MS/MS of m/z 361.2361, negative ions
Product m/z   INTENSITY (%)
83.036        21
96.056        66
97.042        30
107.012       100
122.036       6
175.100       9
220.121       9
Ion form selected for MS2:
[M-H]-
Formulas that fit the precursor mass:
C20H33F3O2 (+0.3 ppm), C18H30N6O2 (+1.0 ppm), C16H35N4O3P (-3.6 ppm), C13H28F2N10 (-9.0 ppm); 23 CHNOPSFCl formulas within 10 ppm
What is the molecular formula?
C18H30N6O2
Major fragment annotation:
220.121 C10H14N5O-, 175.100 C9H11N4-, 122.036 C5H4N3O-, 97.042 C4H5N2O-, 96.056 C4H6N3-
RDB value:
7
Enter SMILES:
CC1CC(C)CN(C(=O)CN2CCN(C(=O)Nc3ccnn3C)CC2)C1
Substance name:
4-[2-(3,5-dimethylpiperidin-1-yl)-2-oxoethyl]-N-(1-methyl-1H-pyrazol-5-yl)piperazine-1-carboxamide
Which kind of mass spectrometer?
Bruker timsTOF Pro 2
Collision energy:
60 eV
Collision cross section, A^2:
198.2
